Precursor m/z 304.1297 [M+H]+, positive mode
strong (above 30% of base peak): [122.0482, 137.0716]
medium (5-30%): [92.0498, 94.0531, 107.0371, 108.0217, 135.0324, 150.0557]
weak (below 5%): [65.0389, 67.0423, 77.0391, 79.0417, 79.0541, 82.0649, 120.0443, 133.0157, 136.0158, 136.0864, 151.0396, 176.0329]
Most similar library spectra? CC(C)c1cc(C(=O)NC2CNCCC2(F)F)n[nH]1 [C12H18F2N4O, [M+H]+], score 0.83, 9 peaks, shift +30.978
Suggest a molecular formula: C15H17N3O4
Annotated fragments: 150.0557 C8H8NO2+, 137.0716 C7H9N2O+, 135.0324 C7H5NO2+, 122.0482 C6H6N2O+, 108.0217 C4H2N3O+, 107.0371 C6H5NO+, 94.0531 C5H6N2+, 92.0498 C6H6N+
Structure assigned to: 2-methoxy-4-[5-(propan-2-yl)-1H-pyrazole-3-amido]benzoic acid
Candidate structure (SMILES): C(C)(C)c1cc(C(=O)Nc2ccc(C(=O)O)c(OC)c2)n[nH]1
MS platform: Bruker timsTOF Pro 2
Which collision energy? 60 eV
Collision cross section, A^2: 175.8
